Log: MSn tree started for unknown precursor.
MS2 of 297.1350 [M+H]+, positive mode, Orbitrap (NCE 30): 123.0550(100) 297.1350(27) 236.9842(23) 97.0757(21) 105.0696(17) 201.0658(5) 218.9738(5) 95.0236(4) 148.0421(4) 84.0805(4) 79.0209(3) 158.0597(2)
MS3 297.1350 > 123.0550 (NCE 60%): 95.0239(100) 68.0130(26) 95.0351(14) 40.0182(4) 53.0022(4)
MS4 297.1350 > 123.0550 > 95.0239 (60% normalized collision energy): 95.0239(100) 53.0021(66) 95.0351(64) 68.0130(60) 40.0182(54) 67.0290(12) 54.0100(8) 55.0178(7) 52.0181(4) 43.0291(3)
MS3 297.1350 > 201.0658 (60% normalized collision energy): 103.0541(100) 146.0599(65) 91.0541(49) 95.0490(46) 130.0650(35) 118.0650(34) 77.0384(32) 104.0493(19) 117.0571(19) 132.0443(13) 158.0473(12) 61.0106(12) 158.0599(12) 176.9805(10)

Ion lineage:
C16H17N4O2+ -(C10H10N2O)-> C6H7N2O+ -(C2H4)-> C4H3N2O+
C16H17N4O2+ -(C5H8N2)-> C11H9N2O2+
{"formula": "C16H16N4O2", "smiles": "CCn1cc(C(=O)Nc2cc(-c3ncco3)ccc2C)cn1", "name": "1-ethyl-N-[2-methyl-5-(1,3-oxazol-2-yl)phenyl]-1H-pyrazole-4-carboxamide"}
